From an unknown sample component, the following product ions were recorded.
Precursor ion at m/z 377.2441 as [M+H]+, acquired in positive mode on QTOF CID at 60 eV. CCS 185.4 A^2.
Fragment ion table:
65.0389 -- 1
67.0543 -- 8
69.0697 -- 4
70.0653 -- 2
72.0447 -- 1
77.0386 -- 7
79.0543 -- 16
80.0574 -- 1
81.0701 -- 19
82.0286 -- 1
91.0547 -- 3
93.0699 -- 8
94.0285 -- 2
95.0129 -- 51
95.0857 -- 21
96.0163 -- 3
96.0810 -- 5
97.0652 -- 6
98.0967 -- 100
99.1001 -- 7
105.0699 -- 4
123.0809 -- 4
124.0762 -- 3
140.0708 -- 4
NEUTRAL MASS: 376.2362
PRECURSOR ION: C21H33N2O4+
FRAGMENTS: 98.0967 C6H12N+; 95.0857 C7H11+; 95.0129 C5H3O2+; 93.0699 C7H9+; 81.0701 C6H9+; 79.0543 C6H7+; 77.0386 C6H5+; 67.0543 C5H7+
FORMULA: C21H32N2O4
RDBE: 7
GROUPS: amide, furan
SMILES: C1CC(CCC(=O)N2CCCC(N(CC)C(=O)c3ccoc3)CC2)CCO1
